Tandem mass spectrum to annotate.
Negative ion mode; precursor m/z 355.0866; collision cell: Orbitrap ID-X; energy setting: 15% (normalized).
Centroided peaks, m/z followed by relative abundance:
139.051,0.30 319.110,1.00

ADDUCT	[M+Cl]-
NEUTRAL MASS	320.1172
PRECURSOR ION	C16H17ClFN2O4-
FRAGMENTS	319.110 C16H16FN2O4-, 139.051 C6H7N2O2-
NEUTRAL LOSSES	ClH (hydrogen chloride) to 319.110
FORMULA	C16H17FN2O4
RDBE	9
CLASS	Halobenzenes
GROUPS	ester; alcohol; methoxy; benzene ring; pyrazole; aryl fluoride
SMILES	COC(=O)C1C(c2cccc(F)c2)c2c([nH][nH]c2=O)CC1(C)O
NAME	methyl 4-(3-fluorophenyl)-3,6-dihydroxy-6-methyl-4,5,6,7-tetrahydro-1H-indazole-5-carboxylate
